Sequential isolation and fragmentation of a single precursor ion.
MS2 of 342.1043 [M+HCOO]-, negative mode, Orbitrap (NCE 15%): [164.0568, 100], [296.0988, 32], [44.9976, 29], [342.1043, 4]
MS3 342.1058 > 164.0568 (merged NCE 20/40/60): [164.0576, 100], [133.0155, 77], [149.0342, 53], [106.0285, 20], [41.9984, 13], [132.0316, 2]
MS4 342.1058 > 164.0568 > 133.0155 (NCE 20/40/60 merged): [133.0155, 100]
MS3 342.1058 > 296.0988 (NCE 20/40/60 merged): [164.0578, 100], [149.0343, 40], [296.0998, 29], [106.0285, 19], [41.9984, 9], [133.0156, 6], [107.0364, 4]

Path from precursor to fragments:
C12H16N5O7- -(CH2O2)-> C11H14N5O5-
Question: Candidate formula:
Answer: C11H15N5O5
Question: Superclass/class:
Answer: Nucleosides, nucleotides, and analogues / Purine nucleosides
Question: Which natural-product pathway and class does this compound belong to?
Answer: Carbohydrates; Nucleosides; Purine nucleos(t)ides
Question: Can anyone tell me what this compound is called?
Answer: Spongosine
Question: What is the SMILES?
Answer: COc1nc(N)c2ncn(C3OC(CO)C(O)C3O)c2n1
